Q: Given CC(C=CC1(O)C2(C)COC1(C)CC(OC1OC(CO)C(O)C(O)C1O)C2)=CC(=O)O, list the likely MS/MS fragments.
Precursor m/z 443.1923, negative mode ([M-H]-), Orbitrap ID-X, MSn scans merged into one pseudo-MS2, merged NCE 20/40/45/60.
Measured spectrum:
59.0135 100 C2H3O2-
443.1906 80 C21H31O10-
71.0135 43 C3H3O2-
55.0188 42 C3H3O-
101.0241 38 C4H5O3-
89.0241 31 C3H5O3-
85.0294 25 C4H5O2-
113.0242 19 C5H5O3-
57.0343 11 C3H5O-
119.0502 11 C8H7O-
119.0347 9 C4H7O4-
99.0448 8 C5H7O2-
